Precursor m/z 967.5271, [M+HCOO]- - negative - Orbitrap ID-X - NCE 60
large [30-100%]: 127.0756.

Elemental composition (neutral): C49H78O16. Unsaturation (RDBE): 11. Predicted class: Lipids and lipid-like molecules > Steroids and steroid derivatives. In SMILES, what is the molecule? COC1CC(OC2C(C)OC(OC3C(C)OC(OC4CCC5(C)C(=CCC6(O)C5CC(OC(=O)C=C(C)C(C)C)C5(C)C(O)(C(C)=O)CCC65O)C4)CC3OC)CC2OC)OC(C)C1O. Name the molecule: Qingyangshengenin B. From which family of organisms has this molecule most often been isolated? Apocynaceae.
